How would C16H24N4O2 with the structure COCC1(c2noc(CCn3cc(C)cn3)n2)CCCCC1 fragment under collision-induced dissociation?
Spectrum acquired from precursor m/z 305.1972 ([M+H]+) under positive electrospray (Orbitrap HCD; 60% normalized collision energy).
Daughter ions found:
strong (>30%): 169.134 95.085 137.107 55.018 93.070 67.054
medium (5-30%): 120.081 83.060 109.076 55.054 124.100 72.044 91.054 108.081 110.096 79.054 115.087 125.096
weak (<5%): 57.045 82.065
